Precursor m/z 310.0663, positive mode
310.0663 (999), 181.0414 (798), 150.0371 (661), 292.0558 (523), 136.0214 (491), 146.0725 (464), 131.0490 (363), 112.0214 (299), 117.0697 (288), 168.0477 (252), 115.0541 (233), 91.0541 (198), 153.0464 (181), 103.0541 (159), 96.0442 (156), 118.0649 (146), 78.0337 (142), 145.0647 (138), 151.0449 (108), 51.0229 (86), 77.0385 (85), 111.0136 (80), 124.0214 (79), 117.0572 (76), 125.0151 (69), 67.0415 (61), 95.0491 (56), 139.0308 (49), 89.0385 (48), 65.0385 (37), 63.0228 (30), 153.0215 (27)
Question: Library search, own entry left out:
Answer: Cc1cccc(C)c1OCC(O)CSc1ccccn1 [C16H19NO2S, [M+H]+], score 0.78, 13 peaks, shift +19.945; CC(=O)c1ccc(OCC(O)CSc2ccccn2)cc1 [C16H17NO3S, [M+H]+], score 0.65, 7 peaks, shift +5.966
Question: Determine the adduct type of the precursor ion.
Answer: [M+H]+
Question: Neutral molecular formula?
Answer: C15H16ClNO2S
Question: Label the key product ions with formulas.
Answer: 292.0558 C15H15ClNOS+, 181.0414 C10H10ClO+, 168.0477 C8H10NOS+, 150.0371 C8H8NS+, 136.0214 C7H6NS+, 131.0490 C9H7O+, 117.0697 C9H9+, 112.0214 C5H6NS+
Question: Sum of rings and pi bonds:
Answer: 8
Question: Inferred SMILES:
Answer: Cc1cc(OCC(O)CSc2ccccn2)ccc1Cl
Question: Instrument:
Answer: Orbitrap ID-X, MSn scans merged into one pseudo-MS2
Question: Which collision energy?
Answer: merged NCE 20/30/40/60
